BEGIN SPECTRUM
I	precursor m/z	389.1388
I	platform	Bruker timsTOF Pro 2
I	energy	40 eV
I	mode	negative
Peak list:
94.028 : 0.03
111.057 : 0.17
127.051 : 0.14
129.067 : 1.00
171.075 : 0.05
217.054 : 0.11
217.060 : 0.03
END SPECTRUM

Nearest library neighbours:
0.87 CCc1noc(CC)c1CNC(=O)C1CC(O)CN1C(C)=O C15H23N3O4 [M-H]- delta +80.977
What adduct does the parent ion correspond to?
[M-H]-
What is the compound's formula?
C19H23ClN4O3
Exercise: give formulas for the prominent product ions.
217.054 C12H10ClN2-, 129.067 C5H9N2O2-, 127.051 C5H7N2O2-, 111.057 C5H7N2O-
Rings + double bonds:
10
Which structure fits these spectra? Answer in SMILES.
O=C(C)N1CC(O)CC1C(=O)NC(C)c1cnn(-c2ccc(Cl)cc2)c1C
